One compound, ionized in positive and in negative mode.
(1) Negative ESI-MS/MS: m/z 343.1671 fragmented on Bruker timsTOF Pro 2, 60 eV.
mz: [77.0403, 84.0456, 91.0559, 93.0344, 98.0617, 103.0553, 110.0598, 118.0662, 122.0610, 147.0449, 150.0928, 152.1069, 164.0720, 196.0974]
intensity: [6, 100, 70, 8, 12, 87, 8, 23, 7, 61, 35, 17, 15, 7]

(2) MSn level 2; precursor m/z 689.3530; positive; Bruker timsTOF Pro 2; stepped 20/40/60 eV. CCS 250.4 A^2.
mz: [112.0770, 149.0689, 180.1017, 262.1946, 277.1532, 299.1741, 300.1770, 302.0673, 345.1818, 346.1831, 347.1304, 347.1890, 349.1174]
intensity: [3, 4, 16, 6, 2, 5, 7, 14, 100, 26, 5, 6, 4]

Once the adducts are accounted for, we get 344.1744 from 343.1671 as [M-H]-, 344.1729 from 689.3530 as [2M+H]+.
{"formula": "C19H24N2O4", "fragments": "from the [2M+H]+ precursor, 345.1818 C19H25N2O4+; 299.1741 C18H23N2O2+; 180.1017 C10H14NO2+", "smiles": "O=C(NC(Cc1ccccc1)C(=O)O)C1CCN(C(=O)C2CC2)CC1"}
